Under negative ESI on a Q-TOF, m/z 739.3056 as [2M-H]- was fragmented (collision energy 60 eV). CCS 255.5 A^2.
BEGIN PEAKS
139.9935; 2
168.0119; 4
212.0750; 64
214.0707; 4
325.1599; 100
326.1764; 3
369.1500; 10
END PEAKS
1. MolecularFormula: C17H26N2O5S
2. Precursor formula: C34H51N4O10S2-
3. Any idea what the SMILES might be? CCN(CC)S(=O)(=O)c1ccc(C(=O)NC(C(=O)O)C(C)(C)C)cc1
4. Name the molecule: 2-{[4-(diethylsulfamoyl)phenyl]formamido}-3,3-dimethylbutanoic acid
